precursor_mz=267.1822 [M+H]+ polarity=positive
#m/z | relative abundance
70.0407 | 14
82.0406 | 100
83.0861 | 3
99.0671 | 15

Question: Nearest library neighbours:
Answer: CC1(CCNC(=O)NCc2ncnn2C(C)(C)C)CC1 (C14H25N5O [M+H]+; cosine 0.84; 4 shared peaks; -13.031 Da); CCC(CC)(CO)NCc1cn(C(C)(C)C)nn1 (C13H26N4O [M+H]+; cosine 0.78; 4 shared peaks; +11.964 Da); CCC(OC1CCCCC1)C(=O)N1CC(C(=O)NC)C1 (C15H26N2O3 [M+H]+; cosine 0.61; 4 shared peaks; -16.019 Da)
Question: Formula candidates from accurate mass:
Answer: C13H22N4O2 (+2.4 ppm), C11H27N2O3P (-3.8 ppm), C8H23ClN8 (+5.6 ppm); 6 CHNOPSFCl formulas within 10 ppm
Question: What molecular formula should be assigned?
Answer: C13H22N4O2
Question: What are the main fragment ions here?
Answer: 99.0671 C3H7N4+, 82.0406 C3H4N3+, 70.0407 C2H4N3+
Question: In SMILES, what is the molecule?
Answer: CCC(OC1CCCCC1)C(=O)NCc1nnc[nH]1
Question: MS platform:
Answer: Bruker timsTOF Pro 2
Question: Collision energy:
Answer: 60 eV
Question: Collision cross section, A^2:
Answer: 168.2
